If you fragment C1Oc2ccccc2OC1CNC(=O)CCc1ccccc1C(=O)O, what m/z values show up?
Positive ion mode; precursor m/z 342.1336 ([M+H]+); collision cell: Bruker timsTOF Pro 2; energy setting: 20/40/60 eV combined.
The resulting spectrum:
**large, >30%** 324.124
**medium, 5-30%** 77.040 91.055 103.055 121.029 131.050 133.066 149.061 159.045 166.087 188.108 296.129
CCS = 175.3
